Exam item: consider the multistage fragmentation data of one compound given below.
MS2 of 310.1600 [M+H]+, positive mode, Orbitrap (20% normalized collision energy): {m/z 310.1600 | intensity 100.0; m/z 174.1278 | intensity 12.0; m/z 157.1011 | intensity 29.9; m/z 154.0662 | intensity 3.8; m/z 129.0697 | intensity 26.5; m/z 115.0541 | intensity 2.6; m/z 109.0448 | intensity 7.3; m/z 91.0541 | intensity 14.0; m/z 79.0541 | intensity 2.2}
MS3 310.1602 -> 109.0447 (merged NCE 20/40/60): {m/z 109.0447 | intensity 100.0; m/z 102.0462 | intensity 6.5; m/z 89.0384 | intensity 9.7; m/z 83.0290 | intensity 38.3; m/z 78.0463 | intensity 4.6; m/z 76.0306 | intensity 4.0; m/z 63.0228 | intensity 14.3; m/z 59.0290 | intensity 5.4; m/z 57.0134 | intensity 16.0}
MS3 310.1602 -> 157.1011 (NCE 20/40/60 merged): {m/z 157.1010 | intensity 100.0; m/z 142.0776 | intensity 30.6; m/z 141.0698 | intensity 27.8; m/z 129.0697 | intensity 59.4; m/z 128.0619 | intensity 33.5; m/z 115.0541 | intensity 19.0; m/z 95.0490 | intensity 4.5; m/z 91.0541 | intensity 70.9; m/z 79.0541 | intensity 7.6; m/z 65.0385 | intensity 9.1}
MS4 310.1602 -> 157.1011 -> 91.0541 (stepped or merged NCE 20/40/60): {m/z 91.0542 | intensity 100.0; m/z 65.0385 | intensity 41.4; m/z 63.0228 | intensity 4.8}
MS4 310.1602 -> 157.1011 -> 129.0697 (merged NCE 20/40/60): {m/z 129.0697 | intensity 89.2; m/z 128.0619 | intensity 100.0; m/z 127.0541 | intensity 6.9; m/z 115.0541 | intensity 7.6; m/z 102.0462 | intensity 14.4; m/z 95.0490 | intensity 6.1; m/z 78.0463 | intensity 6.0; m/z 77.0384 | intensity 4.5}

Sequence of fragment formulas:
C20H21FNO+ -(C13H15NO)-> C7H6F+
C20H21FNO+ -(C8H8FNO)-> C12H13+ -(C5H6)-> C7H7+
C20H21FNO+ -(C8H8FNO)-> C12H13+ -(C2H4)-> C10H9+
Molecular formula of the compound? C20H20FNO. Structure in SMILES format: O=C(Cc1ccc(F)cc1)N1CC2(CC(c3ccccc3)C2)C1.
